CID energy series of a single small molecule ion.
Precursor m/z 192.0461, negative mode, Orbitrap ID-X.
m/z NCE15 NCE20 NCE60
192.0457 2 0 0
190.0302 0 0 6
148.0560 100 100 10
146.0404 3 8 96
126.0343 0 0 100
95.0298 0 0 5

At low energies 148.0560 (C9H7FN-) dominates the spectrum; 126.0343 (C9H4N-) does so at high energies.
Adduct: [M-H]-
Fragments: 148.0560 C9H7FN-, 146.0404 C9H5FN-, 126.0343 C9H4N-
Formula: C10H8FNO2
Name: 6-Fluoroindole-3-acetic acid
Smiles: O=C(O)Cc1c[nH]c2cc(F)ccc12
